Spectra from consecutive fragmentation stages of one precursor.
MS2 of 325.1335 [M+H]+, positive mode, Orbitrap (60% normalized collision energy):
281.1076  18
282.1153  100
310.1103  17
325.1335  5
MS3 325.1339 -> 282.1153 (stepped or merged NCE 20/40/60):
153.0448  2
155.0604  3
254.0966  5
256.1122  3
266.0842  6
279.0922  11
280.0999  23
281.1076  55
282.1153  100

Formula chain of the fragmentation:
C22H17N2O+ -(C2H3O)-> C20H14N2+
- From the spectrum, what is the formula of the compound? C22H16N2O
- Enter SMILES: c1ccc(-c2nccc3c2[nH]c2ccc(OC)cc23)c2ccccc12
